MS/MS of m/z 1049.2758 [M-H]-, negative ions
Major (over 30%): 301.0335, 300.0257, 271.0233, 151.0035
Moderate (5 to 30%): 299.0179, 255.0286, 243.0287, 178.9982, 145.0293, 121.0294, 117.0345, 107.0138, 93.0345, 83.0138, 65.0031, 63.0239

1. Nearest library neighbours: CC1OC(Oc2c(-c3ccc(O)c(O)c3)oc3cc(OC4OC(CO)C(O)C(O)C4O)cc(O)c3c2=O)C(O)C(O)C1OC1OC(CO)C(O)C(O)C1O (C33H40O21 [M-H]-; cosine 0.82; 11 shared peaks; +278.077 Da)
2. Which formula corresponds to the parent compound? C47H54O27
3. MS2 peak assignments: 301.0335 C15H9O7-, 300.0257 C15H8O7-, 299.0179 C15H7O7-, 271.0233 C14H7O6-, 151.0035 C7H3O4-, 107.0138 C6H3O2-, 65.0031 C4HO-, 63.0239 C5H3-
4. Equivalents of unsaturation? 21
5. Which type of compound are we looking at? Flavonoid glycosides
6. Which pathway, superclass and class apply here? Shikimates and Phenylpropanoids > Flavonoids > Flavonols
7. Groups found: ester; phenol; alcohol; glycoside; benzene ring
8. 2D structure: CC1OC(OCC2OC(Oc3c(-c4ccc(O)c(O)c4)oc4cc(O)cc(O)c4c3=O)C(OC(=O)C=Cc3ccc(O)cc3)C(OC3OCC(O)C(O)C3O)C2O)C(O)C(OC2OC(CO)C(O)C(O)C2O)C1O
9. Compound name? Camelliquercetiside A
10. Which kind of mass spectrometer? Orbitrap ID-X, MSn scans merged into one pseudo-MS2
11. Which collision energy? stepped or merged NCE 20/30/40/60
